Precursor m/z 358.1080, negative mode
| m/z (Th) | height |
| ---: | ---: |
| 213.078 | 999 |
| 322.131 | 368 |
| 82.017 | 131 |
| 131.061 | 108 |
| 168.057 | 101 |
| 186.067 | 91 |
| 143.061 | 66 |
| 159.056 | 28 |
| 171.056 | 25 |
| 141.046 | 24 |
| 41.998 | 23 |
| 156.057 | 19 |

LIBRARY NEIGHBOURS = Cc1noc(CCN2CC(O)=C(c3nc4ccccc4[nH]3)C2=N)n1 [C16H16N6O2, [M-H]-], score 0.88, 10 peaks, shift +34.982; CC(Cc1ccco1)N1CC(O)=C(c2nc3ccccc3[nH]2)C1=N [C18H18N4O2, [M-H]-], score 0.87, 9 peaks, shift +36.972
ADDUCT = [M+Cl]-
NEUTRAL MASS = 323.1382
FORMULA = C17H17N5O2
FRAGMENTS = 322.131 C17H16N5O2-; 213.078 C11H9N4O-; 186.067 C10H8N3O-; 168.057 C10H6N3-; 131.061 C8H7N2-
GROUPS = benzene ring; imidazole
SMILES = Cc1noc(C)c1CN1CC(O)=C(c2nc3ccccc3[nH]2)C1=N
INSTRUMENT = Orbitrap ID-X, MSn scans merged into one pseudo-MS2
COLLISION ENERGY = NCE 15/20/40/60 merged
